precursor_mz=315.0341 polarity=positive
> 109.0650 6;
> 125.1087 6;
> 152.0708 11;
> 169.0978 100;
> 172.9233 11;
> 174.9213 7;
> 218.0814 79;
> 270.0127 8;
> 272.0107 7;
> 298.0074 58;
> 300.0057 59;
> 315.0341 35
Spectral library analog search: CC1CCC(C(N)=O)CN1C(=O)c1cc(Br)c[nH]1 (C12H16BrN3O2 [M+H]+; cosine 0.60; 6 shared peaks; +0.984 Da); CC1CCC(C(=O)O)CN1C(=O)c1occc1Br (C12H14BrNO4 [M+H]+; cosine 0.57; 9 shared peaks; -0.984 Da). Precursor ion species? [M+H]+. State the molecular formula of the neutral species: C12H15BrN2O3. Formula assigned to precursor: C12H16BrN2O3+. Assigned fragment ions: 298.0074 C12H13BrNO3+; 218.0814 C12H12NO3+; 169.0978 C8H13N2O2+. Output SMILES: CC1CCC(C(N)=O)CN1C(=O)c1ccc(Br)o1. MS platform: Bruker timsTOF Pro 2. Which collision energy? 20 eV. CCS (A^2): 156.8.
